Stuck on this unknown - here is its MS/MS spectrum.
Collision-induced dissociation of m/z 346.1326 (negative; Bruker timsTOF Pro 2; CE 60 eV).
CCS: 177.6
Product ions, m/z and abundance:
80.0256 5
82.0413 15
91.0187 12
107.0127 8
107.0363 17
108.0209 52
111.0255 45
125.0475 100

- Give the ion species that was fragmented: [M-H]-
- What's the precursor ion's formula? C16H17FN5O3-
- Base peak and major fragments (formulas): 111.0255 C6H4FO-, 108.0209 C4H2N3O-, 107.0363 C4H3N4-, 91.0187 C6H3O-, 82.0413 C3H4N3-, 80.0256 C3H2N3-
- Molecular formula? C16H18FN5O3
- Rings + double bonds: 10
- Groups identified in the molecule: amide; phenol; aniline nitrogen; benzene ring; piperidine; imidazole; aryl fluoride
- SMILES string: n1cn(C2CCN(C(=O)c3c(O)cccc3F)CC2)c(N)c1C(N)=O
- Name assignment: 5-amino-1-[1-(2-fluoro-6-hydroxybenzoyl)piperidin-4-yl]-1H-imidazole-4-carboxamide
